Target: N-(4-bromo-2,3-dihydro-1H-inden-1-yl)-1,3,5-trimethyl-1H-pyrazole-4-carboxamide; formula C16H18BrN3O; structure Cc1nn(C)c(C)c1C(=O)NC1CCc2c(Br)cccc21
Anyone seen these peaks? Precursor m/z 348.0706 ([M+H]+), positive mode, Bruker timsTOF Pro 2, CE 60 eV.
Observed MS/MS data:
**S (>30%)** 116.063 111.092 115.055 137.071
**M (5-30%)** 70.065
**W (<5%)** 95.060 122.048 109.076 154.098 96.069 96.044
CCS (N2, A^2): 181.6
